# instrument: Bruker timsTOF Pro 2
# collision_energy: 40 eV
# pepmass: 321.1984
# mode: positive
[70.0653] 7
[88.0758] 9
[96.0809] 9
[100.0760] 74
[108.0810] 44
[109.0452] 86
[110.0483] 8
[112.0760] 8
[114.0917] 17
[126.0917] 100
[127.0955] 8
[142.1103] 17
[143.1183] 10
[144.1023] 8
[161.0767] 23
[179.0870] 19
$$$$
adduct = [M+H]+
formula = C18H25FN2O2
fragments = 161.0767 C11H10F+; 126.0917 C7H12NO+; 109.0452 C7H6F+; 108.0810 C7H10N+; 100.0760 C5H10NO+
groups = amide; alcohol; tertiary amine; benzene ring; pyrrolidine; aryl fluoride
smiles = c1c(F)cccc1CC(C)CC(=O)N1CC(N2CCC(O)C2)C1
